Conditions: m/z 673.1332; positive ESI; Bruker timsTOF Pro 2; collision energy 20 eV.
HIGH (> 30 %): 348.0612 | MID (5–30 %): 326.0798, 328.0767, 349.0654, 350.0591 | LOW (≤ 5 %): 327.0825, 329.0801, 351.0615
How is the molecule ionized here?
[2M+Na]+
Proposed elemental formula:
C15H16ClNO5
